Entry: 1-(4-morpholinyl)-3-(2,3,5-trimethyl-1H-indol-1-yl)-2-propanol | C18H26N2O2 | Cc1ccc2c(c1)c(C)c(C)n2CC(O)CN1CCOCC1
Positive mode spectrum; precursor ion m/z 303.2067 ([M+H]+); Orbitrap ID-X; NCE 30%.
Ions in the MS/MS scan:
{"x": [100.0755, 144.1017, 172.1121, 174.1277, 198.1276, 216.1384, 303.2067],
 "height": [410, 451, 175, 1000, 68, 30, 287],
 "label": ["C5H10NO+", "C7H14NO2+", "C12H14N+", "C12H16N+", "C14H16N+", "C14H18NO+", "C18H27N2O2+"]}
